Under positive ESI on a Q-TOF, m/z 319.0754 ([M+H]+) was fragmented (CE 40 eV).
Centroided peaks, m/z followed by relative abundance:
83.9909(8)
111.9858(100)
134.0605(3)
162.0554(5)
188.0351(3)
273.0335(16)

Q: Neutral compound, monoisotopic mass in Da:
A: 318.0674
Q: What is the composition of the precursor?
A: C15H15N2O4S+
Q: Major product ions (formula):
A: 273.0335 C13H9N2O3S+, 162.0554 C9H8NO2+, 111.9858 C4H2NOS+, 83.9909 C3H2NS+
Q: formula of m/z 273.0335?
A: C13H9N2O3S+
Q: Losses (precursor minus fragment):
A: C2H6O (ethanol) to 273.0335
Q: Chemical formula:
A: C15H14N2O4S
Q: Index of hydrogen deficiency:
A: 10
Q: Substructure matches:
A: ester; amide; benzene ring; thiazole
Q: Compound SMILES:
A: CCOC(=O)c1ccc2c(c1)N(C(=O)c1cscn1)CCO2
Q: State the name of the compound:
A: ethyl 4-(1,3-thiazole-4-carbonyl)-3,4-dihydro-2H-1,4-benzoxazine-6-carboxylate
